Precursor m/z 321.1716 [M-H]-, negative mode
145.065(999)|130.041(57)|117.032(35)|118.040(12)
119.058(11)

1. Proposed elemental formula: C19H22N4O
2. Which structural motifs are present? phenol; benzene ring; pyrrolidine; pyrimidine
3. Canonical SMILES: Oc1ccc(C2=CCN(c3cc(N4CCCC4)ncn3)CC2)cc1
4. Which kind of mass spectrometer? Bruker timsTOF Pro 2
5. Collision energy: 40 eV
6. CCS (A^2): 196.2
